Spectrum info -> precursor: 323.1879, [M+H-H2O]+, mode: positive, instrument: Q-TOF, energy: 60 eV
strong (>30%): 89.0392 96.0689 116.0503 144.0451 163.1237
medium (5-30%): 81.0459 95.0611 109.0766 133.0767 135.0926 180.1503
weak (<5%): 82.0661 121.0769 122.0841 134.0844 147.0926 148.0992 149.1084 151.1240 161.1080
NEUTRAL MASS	340.1899
PRECURSOR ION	C19H23N4O+
FRAGMENTS	163.1237 C10H15N2+; 144.0451 C9H6NO+; 89.0392 C7H5+
FORMULA	C19H24N4O2
RDBE	10
GROUPS	amide, lactam, benzene ring, pyrazole
NAME	N-{[3-(2-oxopiperidin-1-yl)phenyl]methyl}-3-propyl-1H-pyrazole-5-carboxamide
SMILES	C1(=O)CCCCN1c1cccc(CNC(=O)c2cc(CCC)n[nH]2)c1
